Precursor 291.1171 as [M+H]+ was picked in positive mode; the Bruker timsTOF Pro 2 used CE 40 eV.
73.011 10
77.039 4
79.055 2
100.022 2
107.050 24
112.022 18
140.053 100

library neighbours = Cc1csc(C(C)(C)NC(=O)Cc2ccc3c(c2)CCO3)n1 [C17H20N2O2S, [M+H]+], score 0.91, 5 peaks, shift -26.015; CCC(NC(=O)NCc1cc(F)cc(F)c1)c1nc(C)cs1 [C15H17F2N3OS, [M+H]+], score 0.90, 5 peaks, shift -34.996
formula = C15H18N2O2S
fragments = 140.053 C7H10NS+; 112.022 C5H6NS+; 107.050 C7H7O+
diagnostic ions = 77.039 = phenyl
rdbe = 8
smiles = CCC(NC(=O)Cc1ccccc1O)c1ncc(C)s1
